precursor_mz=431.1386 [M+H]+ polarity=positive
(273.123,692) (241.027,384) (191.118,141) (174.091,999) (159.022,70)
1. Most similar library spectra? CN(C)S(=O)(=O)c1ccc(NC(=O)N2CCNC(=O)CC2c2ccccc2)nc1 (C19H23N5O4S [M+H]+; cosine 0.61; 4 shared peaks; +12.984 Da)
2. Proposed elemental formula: C20H22N4O5S
3. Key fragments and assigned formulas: 241.027 C9H9N2O4S+; 191.118 C11H15N2O+; 174.091 C11H12NO+
4. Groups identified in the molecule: carboxylic acid, amide, methoxy, benzene ring, indole, thiazole
5. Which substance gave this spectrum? EiM08-26631
6. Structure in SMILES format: COc1ccc2[nH]cc(CCNC(=O)c3sc(NC(=O)CCC(=O)O)nc3C)c2c1
7. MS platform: Orbitrap ID-X
8. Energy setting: 20% (normalized)
